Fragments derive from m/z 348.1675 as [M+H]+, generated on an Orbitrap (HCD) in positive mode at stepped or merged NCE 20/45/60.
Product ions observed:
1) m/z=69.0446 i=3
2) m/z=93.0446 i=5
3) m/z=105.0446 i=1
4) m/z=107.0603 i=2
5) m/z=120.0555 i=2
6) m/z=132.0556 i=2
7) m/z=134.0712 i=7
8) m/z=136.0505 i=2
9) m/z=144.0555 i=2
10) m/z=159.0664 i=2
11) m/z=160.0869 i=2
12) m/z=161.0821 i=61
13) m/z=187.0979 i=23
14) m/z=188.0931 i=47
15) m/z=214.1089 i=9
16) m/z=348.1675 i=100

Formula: C17H17N9
Smiles: c1cnn(-c2cc(N3CCN(c4nccn5nccc45)CC3)ncn2)c1
